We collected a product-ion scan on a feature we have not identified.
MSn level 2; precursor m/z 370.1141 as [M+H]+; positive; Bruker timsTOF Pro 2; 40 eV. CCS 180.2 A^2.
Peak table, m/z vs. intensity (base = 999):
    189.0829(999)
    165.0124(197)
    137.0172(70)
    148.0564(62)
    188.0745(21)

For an [M+H]+ ion, the uncharged species has mass 370.1141 - 1.0073 = 369.1068 Da.
Accurate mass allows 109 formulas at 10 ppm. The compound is C18H16FN5OS (+2.3 ppm, 13 rings plus double bonds).
Subformula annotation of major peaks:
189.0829 C11H10FN2+, loss of C7H7N3OS
165.0124 C7H5N2OS+, loss of C11H12FN3
148.0564 C9H7FN+, loss of C9H10N4OS
137.0172 C6H5N2S+, loss of C12H12FN3O
Candidate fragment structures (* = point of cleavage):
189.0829 *C(c1ccccc1F)c1nccn1C
165.0124 *C(=O)Cc1cn2ccsc2n1
137.0172 *Cc1cn2ccsc2n1
Structure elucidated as c1cccc(C(NC(=O)Cc2cn3ccsc3n2)c2nccn2C)c1F; its formula is C18H16FN5OS.
